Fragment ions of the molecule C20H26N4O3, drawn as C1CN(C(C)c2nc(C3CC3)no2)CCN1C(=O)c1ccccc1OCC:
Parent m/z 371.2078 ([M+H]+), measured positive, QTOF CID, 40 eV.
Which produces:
91.0544:2[C7H7+] 93.0699:4[C7H9+] 103.0543:3[C8H7+] 121.0286:25[C7H5O2+] 121.0650:71[C8H9O+] 131.0492:14[C9H7O+] 149.0599:100[C9H9O2+] 171.0257:5 261.1596:12[C15H21N2O2+]
Ion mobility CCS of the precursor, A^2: 192.3
